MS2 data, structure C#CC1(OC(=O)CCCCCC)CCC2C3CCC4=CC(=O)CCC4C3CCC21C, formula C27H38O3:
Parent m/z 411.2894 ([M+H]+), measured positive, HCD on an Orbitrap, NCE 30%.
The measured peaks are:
{85.1009:100(C6H13+) 109.0650:65(C7H9O+) 113.0960:63(C7H13O+) 119.0854:61(C9H11+) 145.1012:50(C11H13+) 281.1910:76(C20H25O+)}
